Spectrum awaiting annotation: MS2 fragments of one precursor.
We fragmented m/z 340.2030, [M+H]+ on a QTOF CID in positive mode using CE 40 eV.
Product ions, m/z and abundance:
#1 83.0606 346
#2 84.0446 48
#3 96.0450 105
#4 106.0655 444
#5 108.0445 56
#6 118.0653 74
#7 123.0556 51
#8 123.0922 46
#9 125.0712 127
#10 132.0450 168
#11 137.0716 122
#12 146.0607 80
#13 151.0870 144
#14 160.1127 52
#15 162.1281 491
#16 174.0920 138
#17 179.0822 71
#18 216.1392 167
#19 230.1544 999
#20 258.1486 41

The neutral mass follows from [M+H]+ as 340.2030 - 1.0073 = 339.1957 Da.
We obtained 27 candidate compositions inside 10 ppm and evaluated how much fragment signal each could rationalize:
C17H26FN3O3 -0.3 ppm, 99%
C20H25N3O2 +3.1 ppm, 100%
C17H29N3O2S -6.9 ppm, 99%
Result: C20H25N3O2 (+3.1 ppm, RDBE 10). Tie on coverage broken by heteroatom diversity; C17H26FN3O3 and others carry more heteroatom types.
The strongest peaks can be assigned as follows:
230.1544 C15H20NO+, loss of C5H6N2O
216.1392 C14H18NO+, loss of C6H8N2O
162.1281 C11H16N+, loss of C9H10N2O2
151.0870 C8H11N2O+, loss of C12H15NO
132.0450 C8H6NO+, loss of C12H20N2O
106.0655 C7H8N+, loss of C13H18N2O2
83.0606 C4H7N2+, loss of C16H19NO2
Substructure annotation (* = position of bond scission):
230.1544 *CCCC(=O)N1CCCCCc2ccccc21
216.1392 *CCC(=O)N1CCCCCc2ccccc21
162.1281 *N1CCCCCc2ccccc21
151.0870 *CCCc1nc(C2CC2)no1
Pretty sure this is O=C(CCCc1nc(C2CC2)no1)N1CCCCCc2ccccc21 - formula checks out as C20H25N3O2.
